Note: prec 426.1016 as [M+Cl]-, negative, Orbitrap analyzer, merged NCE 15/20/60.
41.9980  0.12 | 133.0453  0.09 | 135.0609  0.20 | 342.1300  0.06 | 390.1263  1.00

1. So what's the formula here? C22H18FN3O3
2. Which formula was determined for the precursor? C22H18ClFN3O3-
3. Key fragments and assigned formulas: 135.0609 C9H8F-; 133.0453 C9H6F-; 41.9980 CNO-
4. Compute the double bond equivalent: 15
5. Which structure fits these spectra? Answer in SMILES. NC(=O)c1cccc(Oc2ccc(NC(=O)C3CC3c3ccc(F)cc3)cn2)c1
6. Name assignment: 3-({5-[(1R,2R)-2-(4-fluorophenyl)cyclopropaneamido]pyridin-2-yl}oxy)benzamide
